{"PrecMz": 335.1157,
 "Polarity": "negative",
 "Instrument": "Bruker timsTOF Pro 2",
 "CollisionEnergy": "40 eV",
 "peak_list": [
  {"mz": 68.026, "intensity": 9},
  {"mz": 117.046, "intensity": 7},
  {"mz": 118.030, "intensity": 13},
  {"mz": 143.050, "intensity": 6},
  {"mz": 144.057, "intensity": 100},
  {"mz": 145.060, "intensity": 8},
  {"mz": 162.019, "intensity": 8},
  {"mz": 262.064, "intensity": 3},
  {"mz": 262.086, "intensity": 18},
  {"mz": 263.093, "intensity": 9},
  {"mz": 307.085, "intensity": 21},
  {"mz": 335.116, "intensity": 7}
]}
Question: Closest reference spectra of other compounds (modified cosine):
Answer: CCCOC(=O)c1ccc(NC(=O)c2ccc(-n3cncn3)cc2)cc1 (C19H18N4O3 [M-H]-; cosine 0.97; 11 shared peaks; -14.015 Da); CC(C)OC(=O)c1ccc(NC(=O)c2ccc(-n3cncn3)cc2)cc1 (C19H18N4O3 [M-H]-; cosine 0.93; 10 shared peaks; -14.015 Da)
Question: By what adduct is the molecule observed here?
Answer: [M-H]-
Question: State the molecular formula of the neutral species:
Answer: C18H16N4O3
Question: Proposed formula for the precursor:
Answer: C18H15N4O3-
Question: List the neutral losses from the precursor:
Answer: C2H4 (ethylene) to 307.085
Question: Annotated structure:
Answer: CCOC(=O)c1ccc(NC(=O)c2ccc(-n3cncn3)cc2)cc1
Question: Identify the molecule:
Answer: ethyl 4-[4-(1H-1,2,4-triazol-1-yl)benzamido]benzoate
